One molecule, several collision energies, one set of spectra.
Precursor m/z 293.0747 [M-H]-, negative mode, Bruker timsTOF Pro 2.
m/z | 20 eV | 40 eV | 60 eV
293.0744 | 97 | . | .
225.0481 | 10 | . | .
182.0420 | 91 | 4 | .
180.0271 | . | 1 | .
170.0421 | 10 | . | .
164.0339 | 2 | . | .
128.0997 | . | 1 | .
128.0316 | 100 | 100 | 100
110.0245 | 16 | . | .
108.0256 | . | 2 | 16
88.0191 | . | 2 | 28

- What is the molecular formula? C14H12F2N2O3
- Tentative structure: O=C(CCNC(=O)c1ccco1)Nc1ccc(F)c(F)c1
- What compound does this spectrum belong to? N-(3,4-difluorophenyl)-3-[(furan-2-yl)formamido]propanamide
